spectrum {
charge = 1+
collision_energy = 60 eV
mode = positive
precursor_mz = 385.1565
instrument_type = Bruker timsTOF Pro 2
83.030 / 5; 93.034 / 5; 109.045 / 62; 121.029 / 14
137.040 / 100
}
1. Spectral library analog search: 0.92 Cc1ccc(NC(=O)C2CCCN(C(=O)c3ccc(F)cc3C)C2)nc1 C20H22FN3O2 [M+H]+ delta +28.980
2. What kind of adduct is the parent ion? [M+H]+
3. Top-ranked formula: C21H21FN2O4
4. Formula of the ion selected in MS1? C21H22FN2O4+
5. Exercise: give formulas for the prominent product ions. 137.040 C8H6FO+, 109.045 C7H6F+, 93.034 C6H5O+
6. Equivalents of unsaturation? 12
7. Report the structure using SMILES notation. c1cc(C(=O)N2CCC(C(=O)O)CC2)ccc1NC(=O)c1cc(C)cc(F)c1
